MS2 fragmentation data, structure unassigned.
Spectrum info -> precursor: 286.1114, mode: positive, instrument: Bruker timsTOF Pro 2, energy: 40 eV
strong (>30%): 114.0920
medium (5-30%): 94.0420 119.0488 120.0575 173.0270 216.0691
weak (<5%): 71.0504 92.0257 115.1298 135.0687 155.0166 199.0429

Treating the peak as [M+H]+ leaves a neutral of 286.1114 - 1.0073 = 285.1041 Da.
Against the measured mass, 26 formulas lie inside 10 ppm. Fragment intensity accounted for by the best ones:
C12H17FN3O2P -0.4 ppm, 99%
C11H13F2N5O2 +1.4 ppm, 99%
C13H19NO4S +2.3 ppm, 99%
C14H12FN5O +5.4 ppm, 99%
Candidates C13H19NO4S and C11H13F2N5O2 explain the spectrum equally; C13H19NO4S is correct (+2.3 ppm, RDBE 5).
Observed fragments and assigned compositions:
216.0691 C9H14NO3S+, loss of C4H6O
173.0270 C7H9O3S+, loss of C6H11NO
120.0575 C8H8O+, loss of C5H12NO3S
119.0488 C8H7O+, loss of C5H13NO3S
114.0920 C6H12NO+, loss of C7H8O3S
94.0420 C6H6O+, loss of C7H14NO3S
92.0257 C6H4O+, loss of C7H16NO3S
These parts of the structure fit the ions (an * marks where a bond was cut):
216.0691 *NCCOc1ccc(S(C)(=O)=O)cc1
173.0270 *Oc1ccc(S(C)(=O)=O)cc1
120.0575 *CCOc1ccc(*)cc1
119.0488 *CCOc1ccc(*)cc1
Record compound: N-[2-(4-methanesulfonylphenoxy)ethyl]butanamide [C13H19NO4S] C(COc1ccc(S(C)(=O)=O)cc1)NC(=O)CCC
